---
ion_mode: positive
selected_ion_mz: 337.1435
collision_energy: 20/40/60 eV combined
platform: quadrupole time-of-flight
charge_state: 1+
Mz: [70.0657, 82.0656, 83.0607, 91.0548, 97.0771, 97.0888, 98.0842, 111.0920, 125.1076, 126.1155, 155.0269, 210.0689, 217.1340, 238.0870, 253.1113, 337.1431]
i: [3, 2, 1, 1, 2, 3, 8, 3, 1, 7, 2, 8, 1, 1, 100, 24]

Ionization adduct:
[M+H]+
Which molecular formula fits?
C16H21ClN4O2
List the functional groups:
tertiary amine; benzene ring; piperazine; aryl chloride
Library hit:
1-[2-(2-chlorophenoxy)ethyl]-4-[(5-methyl-1,3,4-oxadiazol-2-yl)methyl]piperazine
What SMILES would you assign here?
Cc1nnc(CN2CCN(CCOc3ccccc3Cl)CC2)o1
